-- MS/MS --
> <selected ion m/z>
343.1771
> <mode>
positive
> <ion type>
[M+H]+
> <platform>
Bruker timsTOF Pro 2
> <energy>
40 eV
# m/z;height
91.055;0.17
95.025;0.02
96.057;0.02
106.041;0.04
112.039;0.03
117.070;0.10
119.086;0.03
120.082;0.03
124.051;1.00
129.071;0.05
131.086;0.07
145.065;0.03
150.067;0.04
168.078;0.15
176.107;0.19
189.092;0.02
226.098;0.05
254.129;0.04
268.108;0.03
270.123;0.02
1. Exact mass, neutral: 342.1692
2. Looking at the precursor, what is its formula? C18H23N4O3+
3. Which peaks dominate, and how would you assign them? 176.107 C11H14NO+, 124.051 C5H6N3O+, 91.055 C7H7+
4. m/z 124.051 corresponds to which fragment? C5H6N3O+
5. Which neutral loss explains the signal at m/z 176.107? C7H9N3O2
6. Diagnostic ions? 91.055 = benzyl/tropylium
7. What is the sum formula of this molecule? C18H22N4O3
8. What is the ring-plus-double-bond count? 10
9. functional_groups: lactam; alcohol; aniline nitrogen; benzene ring
10. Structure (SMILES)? CN1C(=O)CC(CNc2cncc(OCCO)n2)C1c1ccccc1
